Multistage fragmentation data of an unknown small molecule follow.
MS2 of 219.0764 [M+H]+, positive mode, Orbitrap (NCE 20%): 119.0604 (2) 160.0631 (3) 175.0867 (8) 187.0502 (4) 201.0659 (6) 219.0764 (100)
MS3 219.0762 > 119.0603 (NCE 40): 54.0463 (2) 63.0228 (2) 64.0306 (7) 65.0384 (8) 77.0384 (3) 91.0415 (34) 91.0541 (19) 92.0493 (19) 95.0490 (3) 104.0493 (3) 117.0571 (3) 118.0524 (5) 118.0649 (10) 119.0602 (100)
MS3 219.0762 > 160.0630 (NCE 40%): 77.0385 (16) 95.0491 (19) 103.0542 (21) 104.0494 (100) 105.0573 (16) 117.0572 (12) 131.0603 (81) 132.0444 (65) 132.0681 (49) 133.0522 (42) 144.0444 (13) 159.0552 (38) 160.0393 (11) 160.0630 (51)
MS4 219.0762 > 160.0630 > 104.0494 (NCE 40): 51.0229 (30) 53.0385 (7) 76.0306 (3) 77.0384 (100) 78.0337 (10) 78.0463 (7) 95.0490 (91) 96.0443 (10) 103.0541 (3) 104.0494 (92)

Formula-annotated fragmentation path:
C11H11N2O3+ -(C2H3O2)-> C9H8N2O+
Formula	C11H10N2O3
Smiles	COc1c(C(=O)O)cnn1-c1ccccc1
